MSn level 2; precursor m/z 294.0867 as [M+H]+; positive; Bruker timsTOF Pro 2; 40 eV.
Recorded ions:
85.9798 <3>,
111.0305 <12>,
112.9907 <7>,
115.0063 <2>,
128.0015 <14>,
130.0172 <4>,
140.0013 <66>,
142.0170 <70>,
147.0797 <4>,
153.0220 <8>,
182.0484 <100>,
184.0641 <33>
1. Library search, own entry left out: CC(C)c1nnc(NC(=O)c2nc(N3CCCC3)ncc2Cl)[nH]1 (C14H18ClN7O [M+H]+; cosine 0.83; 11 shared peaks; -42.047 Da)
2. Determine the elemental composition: C11H12ClN7O
3. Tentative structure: O=C(Nc1nnc[nH]1)c1nc(N2CCCC2)ncc1Cl
